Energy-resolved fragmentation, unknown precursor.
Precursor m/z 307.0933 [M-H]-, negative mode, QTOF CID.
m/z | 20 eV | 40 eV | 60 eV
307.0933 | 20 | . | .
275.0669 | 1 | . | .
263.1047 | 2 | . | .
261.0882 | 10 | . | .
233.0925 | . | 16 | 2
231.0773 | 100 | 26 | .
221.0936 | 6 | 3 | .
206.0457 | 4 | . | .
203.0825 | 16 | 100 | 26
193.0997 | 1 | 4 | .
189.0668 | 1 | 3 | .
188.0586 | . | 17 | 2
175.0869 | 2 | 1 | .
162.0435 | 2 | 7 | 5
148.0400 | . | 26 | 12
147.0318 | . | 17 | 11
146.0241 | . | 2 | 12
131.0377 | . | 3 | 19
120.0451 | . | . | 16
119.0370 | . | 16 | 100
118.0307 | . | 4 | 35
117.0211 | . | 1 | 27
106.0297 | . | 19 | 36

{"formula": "C14H16N2O6", "name": "2-[N-(2-methoxyethyl)-1-(3-oxo-3,4-dihydro-2H-1,4-benzoxazin-6-yl)formamido]acetic acid", "smiles": "N(CCOC)(CC(=O)O)C(=O)c1ccc2c(c1)NC(=O)CO2"}
